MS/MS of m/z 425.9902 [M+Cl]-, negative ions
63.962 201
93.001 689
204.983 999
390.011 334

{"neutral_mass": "391.0205", "formula": "C14H12ClF2N3O4S", "fragments": "93.001 C2H5O2S-; 63.962 O2S-", "smiles": "CCS(=O)(=O)c1ncc(Cl)c(C(=O)Nc2ccc(OC(F)F)cc2)n1", "instrument": "Orbitrap ID-X, MSn scans merged into one pseudo-MS2", "collision_energy": "NCE 15/20/40/60 merged"}
